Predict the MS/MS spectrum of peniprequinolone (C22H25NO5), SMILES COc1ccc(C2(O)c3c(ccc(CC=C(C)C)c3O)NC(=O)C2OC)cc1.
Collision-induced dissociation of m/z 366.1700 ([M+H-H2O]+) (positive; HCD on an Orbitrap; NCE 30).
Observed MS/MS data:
278.0818: 19 "C17H12NO3+"; 292.0978: 20 "C18H14NO3+"; 306.1483: 20 "C20H20NO2+"; 310.1077: 100 "C18H16NO4+"; 334.1442: 42 "C21H20NO3+"; 366.1708: 11 "C22H24NO4+"
